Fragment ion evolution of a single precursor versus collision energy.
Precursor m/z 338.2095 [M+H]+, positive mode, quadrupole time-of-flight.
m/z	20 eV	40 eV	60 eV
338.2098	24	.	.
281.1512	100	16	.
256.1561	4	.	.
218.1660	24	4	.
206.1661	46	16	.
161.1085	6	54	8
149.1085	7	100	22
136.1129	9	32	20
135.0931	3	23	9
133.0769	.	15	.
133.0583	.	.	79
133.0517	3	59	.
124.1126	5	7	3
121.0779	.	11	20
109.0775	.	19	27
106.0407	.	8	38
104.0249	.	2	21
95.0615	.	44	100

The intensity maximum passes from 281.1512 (C15H17N6+) at low energy to 95.0615 (C5H7N2+) at high energy.
What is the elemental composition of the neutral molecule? C18H23N7
SMILES: Cn1nccc1C1C(CNc2cnc(C#N)cn2)CCCN1C1CC1
Give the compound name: 5-({[(2R,3S)-1-cyclopropyl-2-(1-methyl-1H-pyrazol-5-yl)piperidin-3-yl]methyl}amino)pyrazine-2-carbonitrile
